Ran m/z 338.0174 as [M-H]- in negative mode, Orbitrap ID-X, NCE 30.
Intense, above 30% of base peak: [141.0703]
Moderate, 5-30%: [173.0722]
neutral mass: 339.0259
formula: C18H14BrNO
fragments: 141.0703 C11H9-
smiles: O=C(Cc1ccc2ccccc2c1)Nc1cccc(Br)c1
name: N-(3-bromophenyl)-2-(2-naphthyl)acetamide
